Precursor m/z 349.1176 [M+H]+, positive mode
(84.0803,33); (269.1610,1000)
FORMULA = C12H20N4O6S
SMILES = O=C(NC1CCNCC1)C1CCC2CN1C(=O)N2OS(=O)(=O)O
NAME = Relebactam
INSTRUMENT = Orbitrap ID-X
COLLISION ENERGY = NCE 20
